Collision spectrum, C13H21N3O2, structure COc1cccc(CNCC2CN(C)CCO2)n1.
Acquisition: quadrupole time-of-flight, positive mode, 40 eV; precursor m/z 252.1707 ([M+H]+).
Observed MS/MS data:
122.0606 100
114.0920 32
88.0758 29
72.0809 23
77.0385 17
151.0866 15
94.0656 14
70.0650 11
92.0498 9
79.0543 9
107.0368 6
79.0416 6
100.0759 6
86.0597 5
110.0610 3
84.0806 3
